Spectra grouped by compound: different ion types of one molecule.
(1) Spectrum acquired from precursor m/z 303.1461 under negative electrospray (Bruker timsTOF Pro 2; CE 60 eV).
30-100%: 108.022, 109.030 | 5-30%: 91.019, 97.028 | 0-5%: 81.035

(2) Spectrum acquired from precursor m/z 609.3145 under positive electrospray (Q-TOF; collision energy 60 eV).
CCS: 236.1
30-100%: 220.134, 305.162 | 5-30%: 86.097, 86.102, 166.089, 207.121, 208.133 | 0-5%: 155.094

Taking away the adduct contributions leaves 304.1534 from 303.1461 as [M-H]-; 304.1536 from 609.3145 as [2M+H]+.
1. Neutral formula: C15H20N4O3
2. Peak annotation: from the [M-H]- precursor, 109.030 C6H5O2-; 108.022 C4H2N3O-; 91.019 C6H3O-
3. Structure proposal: CCCN(Cc1nc(=O)[nH][nH]1)CC1COc2ccccc2O1
4. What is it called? 5-({[(2,3-dihydro-1,4-benzodioxin-2-yl)methyl](propyl)amino}methyl)-2,3-dihydro-1H-1,2,4-triazol-3-one
